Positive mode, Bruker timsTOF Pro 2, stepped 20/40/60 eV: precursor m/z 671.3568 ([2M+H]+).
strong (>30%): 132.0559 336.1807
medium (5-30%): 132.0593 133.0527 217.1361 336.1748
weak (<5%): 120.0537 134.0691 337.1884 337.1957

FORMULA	C19H21N5O
SMILES	Cc1ccc(C(=O)N2CCN(Cc3cnc4cnccn34)CC2)cc1
